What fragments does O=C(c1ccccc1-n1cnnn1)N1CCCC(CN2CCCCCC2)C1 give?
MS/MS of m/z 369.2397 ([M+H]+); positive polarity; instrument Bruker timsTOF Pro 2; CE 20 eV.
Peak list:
large (>30%): m/z 341.2341,369.2403 [C20H29N6O+],242.1296,197.2024 [C12H25N2+]
medium (5-30%): m/z 112.1128 [C7H14N+],145.0406
small (<5%): m/z 98.0972 [C6H12N+],195.1862 [C12H23N2+],223.1816 [C13H23N2O+],147.0563,188.0828
Ion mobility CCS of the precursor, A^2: 181.4
